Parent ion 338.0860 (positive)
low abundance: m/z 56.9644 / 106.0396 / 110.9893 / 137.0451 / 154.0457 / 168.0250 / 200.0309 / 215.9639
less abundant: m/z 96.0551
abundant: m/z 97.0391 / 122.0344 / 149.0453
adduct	[M+H]+
formula	C14H10F3N5O2
fragments	149.0453 C6H5N4O+, 137.0451 C5H5N4O+
groups	amide; benzene ring; pyrimidine; trifluoromethyl
smiles	O=C(Cn1nc2ncccn2c1=O)Nc1ccccc1C(F)(F)F
instrument	Orbitrap ID-X
collision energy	NCE 60
